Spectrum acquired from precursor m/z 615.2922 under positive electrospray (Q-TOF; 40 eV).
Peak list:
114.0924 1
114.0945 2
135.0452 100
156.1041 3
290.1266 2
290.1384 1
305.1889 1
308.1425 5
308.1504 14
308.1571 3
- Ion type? [2M+H]+
- Write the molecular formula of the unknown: C16H21NO5
- Main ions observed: 308.1504 C16H22NO5+, 135.0452 C8H7O2+
- Class-specific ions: 135.0452 = methylenedioxybenzyl or methoxybenzoyl
- Tentative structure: COc1ccc(C(=O)N(CCC(=O)O)C2CCOCC2)cc1
